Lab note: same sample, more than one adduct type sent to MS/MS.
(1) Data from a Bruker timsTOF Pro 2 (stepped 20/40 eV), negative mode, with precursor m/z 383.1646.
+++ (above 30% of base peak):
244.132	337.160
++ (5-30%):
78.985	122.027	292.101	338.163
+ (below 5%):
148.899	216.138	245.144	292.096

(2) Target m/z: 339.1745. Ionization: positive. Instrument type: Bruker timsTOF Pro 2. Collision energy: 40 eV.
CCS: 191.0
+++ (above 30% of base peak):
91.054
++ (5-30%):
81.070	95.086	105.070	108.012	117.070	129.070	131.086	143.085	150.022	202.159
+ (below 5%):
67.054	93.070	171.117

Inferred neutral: 338.1664 from 383.1646 as [M+HCOO]-; 338.1672 from 339.1745 as [M+H]+
Which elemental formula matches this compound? C17H26N2O3S
Write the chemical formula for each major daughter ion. from the [M+H]+ precursor, 129.070 C10H9+, 117.070 C9H9+, 105.070 C8H9+, 95.086 C7H11+, 91.054 C7H7+
Proper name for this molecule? 2-(dimethylsulfamoyl)-N-[(4-phenylcyclohexyl)methyl]acetamide
Inferred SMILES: c1(C2CCC(CNC(=O)CS(=O)(=O)N(C)C)CC2)ccccc1
